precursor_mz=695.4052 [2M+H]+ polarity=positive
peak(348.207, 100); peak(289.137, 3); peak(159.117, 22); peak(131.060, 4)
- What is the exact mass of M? 347.1998
- Anyone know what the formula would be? C22H25N3O
- Which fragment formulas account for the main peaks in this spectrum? 348.207 C22H26N3O+, 159.117 C12H15+, 131.060 C8H7N2+
- Tentative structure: Cc1cc(C)cc(C2(C(=O)N(C)Cc3nc4ccccc4[nH]3)CCC2)c1
- What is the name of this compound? N-[(1H-1,3-benzodiazol-2-yl)methyl]-1-(3,5-dimethylphenyl)-N-methylcyclobutane-1-carboxamide
- Instrument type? Bruker timsTOF Pro 2
- Which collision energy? stepped 20/40/60 eV
- CCS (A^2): 266.7
